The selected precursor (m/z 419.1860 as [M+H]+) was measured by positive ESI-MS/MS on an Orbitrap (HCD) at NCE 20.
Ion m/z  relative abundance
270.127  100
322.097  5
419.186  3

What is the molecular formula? C19H26N6O3S
Give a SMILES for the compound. CCn1cc(S(=O)(=O)N2CCC(COc3ccc4nc(C)cn4n3)CC2)nc1C
